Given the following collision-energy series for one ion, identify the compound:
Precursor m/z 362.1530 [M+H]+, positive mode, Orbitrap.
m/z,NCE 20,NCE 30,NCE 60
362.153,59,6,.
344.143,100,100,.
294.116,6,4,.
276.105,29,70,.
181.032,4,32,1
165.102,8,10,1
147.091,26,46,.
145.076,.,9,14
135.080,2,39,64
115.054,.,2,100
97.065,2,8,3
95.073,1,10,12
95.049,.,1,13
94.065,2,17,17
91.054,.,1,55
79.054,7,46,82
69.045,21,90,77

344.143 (C18H22N3O2S+) rules the low-energy spectrum, and 115.054 (C9H7+) rules the high-energy one.
fragments: 344.143 C18H22N3O2S+; 276.105 C15H18NO2S+; 181.032 C9H9O2S+; 165.102 C9H13N2O+; 147.091 C9H11N2+; 145.076 C9H9N2+; 115.054 C9H7+; 95.073 C6H9N+
formula: C18H23N3O3S
smiles: O=S(=O)(NC1CC(Cn2cccn2)CC1O)c1cccc(C2CC2)c1
